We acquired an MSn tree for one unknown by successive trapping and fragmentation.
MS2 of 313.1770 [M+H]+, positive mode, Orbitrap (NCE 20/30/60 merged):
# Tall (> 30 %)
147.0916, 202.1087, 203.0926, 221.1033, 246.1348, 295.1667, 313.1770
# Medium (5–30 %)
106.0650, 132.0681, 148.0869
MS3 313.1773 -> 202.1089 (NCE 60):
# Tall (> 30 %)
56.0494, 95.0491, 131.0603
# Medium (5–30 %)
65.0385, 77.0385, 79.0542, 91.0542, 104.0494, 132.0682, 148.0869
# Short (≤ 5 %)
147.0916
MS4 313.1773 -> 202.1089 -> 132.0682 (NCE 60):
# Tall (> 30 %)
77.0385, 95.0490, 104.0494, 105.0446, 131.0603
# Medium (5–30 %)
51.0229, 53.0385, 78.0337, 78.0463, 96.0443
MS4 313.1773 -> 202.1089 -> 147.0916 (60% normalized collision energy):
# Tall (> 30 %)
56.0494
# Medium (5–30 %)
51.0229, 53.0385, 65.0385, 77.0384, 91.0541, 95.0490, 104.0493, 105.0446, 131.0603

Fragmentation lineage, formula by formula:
C16H21N6O+ -(C6H9NO)-> C10H12N5+ -(CHN3)-> C9H11N2+
Candidate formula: C16H20N6O
SMILES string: Cc1nn(C)c(C)c1-c1cc(C(=O)NCCn2cccc2)[nH]n1
